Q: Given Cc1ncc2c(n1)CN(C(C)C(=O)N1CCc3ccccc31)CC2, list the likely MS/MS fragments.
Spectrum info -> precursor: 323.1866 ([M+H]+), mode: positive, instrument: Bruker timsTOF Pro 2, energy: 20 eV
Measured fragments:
323.1869 11 C19H23N4O+
176.1187 100 C10H14N3+
149.0951 9
148.0871 5 C8H10N3+
